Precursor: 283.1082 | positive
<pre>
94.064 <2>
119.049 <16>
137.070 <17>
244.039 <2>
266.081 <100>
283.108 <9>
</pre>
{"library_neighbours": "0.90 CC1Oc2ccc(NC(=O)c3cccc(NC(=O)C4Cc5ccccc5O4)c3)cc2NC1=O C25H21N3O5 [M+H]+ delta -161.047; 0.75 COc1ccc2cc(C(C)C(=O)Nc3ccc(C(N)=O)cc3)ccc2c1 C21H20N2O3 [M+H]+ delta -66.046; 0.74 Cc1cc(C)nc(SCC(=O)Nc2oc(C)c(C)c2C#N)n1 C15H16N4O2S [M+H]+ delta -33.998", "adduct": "[M+H]+", "formula": "C16H14N2O3", "name": "N-(3-carbamoylphenyl)-2,3-dihydro-1-benzofuran-3-carboxamide", "smiles": "NC(=O)c1cccc(NC(=O)C2COc3ccccc32)c1", "instrument": "Orbitrap ID-X", "collision_energy": "NCE 20%"}
